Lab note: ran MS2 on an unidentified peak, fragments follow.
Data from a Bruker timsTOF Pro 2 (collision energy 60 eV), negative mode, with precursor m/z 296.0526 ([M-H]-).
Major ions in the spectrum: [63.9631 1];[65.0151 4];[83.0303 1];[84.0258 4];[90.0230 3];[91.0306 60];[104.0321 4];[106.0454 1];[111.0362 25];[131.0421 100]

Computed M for [M-H]-: 296.0526 + 1.0073 = 297.0599
Formula: C9H13F2N3O4S, +1.3 ppm, RDBE 4 (one of 58 candidates at 10 ppm).
Subformula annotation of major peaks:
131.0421 C5H5F2N2-, loss of C4H7NO4S
111.0362 C5H4FN2-, loss of C4H8FNO4S
91.0306 C5H3N2-, loss of C4H9F2NO4S
Proposed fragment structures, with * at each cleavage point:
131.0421 *c1cnn(CC(F)F)c1
Structure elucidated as C(C(F)F)n1cc(S(=O)(=O)N(C)C(C)C(=O)O)cn1; its formula is C9H13F2N3O4S.
